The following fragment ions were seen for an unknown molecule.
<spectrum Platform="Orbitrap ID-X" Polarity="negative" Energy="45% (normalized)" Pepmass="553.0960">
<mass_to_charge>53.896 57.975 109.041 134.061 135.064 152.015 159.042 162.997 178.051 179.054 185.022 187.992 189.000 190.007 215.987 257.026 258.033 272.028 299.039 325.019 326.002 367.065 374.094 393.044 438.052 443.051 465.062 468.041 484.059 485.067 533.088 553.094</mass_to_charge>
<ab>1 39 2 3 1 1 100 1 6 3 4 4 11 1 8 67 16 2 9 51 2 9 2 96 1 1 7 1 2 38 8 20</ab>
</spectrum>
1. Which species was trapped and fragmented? [M-H]-
2. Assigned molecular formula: C27H18F4N4O3S
3. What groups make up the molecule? amide; nitrile; benzene ring; thiazole; trifluoromethyl; aryl fluoride
4. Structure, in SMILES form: N#Cc1c(Oc2ccc(F)c(NC(=O)Cc3cccc(C(F)(F)F)c3)c2)ccc2nc(NC(=O)C3CC3)sc12
